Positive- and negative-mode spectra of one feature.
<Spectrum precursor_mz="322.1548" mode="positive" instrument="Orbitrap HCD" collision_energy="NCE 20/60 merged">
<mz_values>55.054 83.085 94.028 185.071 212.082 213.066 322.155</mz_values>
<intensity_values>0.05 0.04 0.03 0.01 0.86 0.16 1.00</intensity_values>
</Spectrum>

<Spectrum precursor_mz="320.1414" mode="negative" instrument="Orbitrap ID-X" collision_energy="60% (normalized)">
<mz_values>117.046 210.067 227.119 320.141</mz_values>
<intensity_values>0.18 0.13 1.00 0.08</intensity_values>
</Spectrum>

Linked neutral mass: 321.1475 from 322.1548 as [M+H]+; 321.1487 from 320.1414 as [M-H]-
formula: C19H19N3O2
fragments: from the [M-H]- precursor, 210.067 C12H8N3O-
name: N-(4-[1,3]oxazolo[4,5-b]pyridin-2-ylphenyl)cyclohexanecarboxamide
smiles: O=C(Nc1ccc(-c2nc3ncccc3o2)cc1)C1CCCCC1
